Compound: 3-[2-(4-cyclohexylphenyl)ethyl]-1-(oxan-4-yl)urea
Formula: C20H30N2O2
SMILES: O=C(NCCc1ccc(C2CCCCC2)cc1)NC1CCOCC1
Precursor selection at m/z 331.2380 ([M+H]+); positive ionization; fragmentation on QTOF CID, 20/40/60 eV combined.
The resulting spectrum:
strong (>30%): 102.092 [C5H12NO+]
medium (5-30%): 85.066 [C5H9O+] 105.070 [C8H9+] 187.149 [C14H19+] 331.239 [C20H31N2O2+]
weak (<5%): 67.055 [C5H7+] 148.076 [C9H10NO+] 204.176 [C14H22N+]
